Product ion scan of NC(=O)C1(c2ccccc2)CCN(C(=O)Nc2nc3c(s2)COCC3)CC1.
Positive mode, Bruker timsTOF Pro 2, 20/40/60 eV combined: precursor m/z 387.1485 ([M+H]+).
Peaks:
387.149	7
205.134	100
188.107	24
185.019	6
183.023	96
160.113	50
153.012	63
131.086	3
91.054	2
CCS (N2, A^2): 195.5
